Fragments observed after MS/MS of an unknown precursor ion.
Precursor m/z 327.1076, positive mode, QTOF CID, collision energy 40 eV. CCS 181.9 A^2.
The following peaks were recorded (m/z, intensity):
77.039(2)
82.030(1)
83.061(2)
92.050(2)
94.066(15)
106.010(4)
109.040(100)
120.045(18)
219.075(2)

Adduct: [M+H]+
Neutral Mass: 326.0991
Precursor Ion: C14H14F3N4O2+
Diagnostic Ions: 77.039 = phenyl
Formula: C14H13F3N4O2
Rdbe: 9
Groups: amide; benzene ring; pyrazole; trifluoromethyl
Smiles: Cc1[nH]ncc1C(=O)Nc1ccc(C(=O)NCC(F)(F)F)cc1
